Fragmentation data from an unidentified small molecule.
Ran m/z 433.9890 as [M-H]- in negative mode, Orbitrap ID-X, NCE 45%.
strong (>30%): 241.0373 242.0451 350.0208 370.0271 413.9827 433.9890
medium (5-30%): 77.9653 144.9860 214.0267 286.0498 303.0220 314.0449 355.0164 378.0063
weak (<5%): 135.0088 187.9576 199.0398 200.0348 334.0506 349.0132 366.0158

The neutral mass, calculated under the [M-H]- assumption, is 433.9890 + 1.0073 = 434.9963 Da.
Got 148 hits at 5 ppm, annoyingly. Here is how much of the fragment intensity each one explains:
C11H8F2N7O6PS +0.1 ppm, 67%
C13H11F5NO6PS -0.5 ppm, 65%
C11H14ClF3N5O2PS2 -1.0 ppm, 64%
C16H11ClN5O4PS +1.1 ppm, 64%
C19H11ClFNO6S -3.9 ppm, 100%
C19H11ClFNO6S is favoured by the fragmentation data (-3.9 ppm; RDBE 14).
Sub-formulas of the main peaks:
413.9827 C19H9ClNO6S-, loss of hydrogen fluoride (FH)
378.0063 C19H8NO6S-, loss of ClFH2
199.0398 C12H7O3-, loss of C7H3ClFNO3S
187.9576 C6H3ClNO2S-, loss of C13H7FO4
77.9653 NO2S-, loss of C19H10ClFO4
Q: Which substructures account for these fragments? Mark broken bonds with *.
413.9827 *c1c(Cl)cccc1S(=O)(=O)Nc1cc(O)c2c(=O)c3c(O)cccc3oc2c1
378.0063 *c1cccc(S(=O)(=O)Nc2cc(O)c3c(=O)c4c(O)cccc4oc3c2)c1*
187.9576 *NS(=O)(=O)c1cccc(Cl)c1*
77.9653 *NS(*)(=O)=O
We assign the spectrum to PGAM1-IN-1, formula C19H11ClFNO6S, SMILES O=c1c2c(O)cccc2oc2cc(NS(=O)(=O)c3cccc(Cl)c3F)cc(O)c12.
Other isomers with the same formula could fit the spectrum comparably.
